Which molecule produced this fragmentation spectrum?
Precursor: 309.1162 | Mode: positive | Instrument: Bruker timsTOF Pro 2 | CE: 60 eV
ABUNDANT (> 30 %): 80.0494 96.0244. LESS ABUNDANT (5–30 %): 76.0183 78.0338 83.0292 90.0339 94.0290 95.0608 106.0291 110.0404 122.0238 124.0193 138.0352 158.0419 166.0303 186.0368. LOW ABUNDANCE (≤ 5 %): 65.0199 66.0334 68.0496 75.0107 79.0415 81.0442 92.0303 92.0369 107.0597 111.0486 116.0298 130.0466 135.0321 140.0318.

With [M+H]+ as the ion type, we get M = 309.1162 - 1.0073 = 308.1089.
Mass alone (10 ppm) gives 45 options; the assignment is C14H14F2N4O2, error +1.4 ppm, RDBE 9.
Product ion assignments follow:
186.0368 C8H6F2NO2+, loss of C6H9N3
166.0303 C8H5FNO2+, loss of C6H10FN3
158.0419 C7H6F2NO+, loss of C7H9N3O
138.0352 C7H5FNO+, loss of C7H10FN3O
122.0238 C6H4NO2+, loss of C8H11F2N3
94.0290 C5H4NO+, loss of C9H11F2N3O
80.0494 C5H6N+, loss of C9H9F2N3O2
78.0338 C5H4N+, loss of C9H11F2N3O2
76.0183 C5H2N+, loss of C9H13F2N3O2
Correct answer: O=C(c1cccnc1OCC(F)F)N1CCc2[nH]ncc2C1 with formula C14H14F2N4O2
